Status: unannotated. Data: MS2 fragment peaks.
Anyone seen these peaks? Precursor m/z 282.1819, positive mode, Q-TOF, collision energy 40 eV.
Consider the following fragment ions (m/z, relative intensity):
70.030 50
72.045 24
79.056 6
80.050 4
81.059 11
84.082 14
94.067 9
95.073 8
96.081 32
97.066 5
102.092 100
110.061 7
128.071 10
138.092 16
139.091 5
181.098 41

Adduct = [M+H]+
Formula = C14H23N3O3
Groups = urea, morpholine
Smiles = Cc1noc(C)c1C(C)CNC(=O)N1CCOCC1C
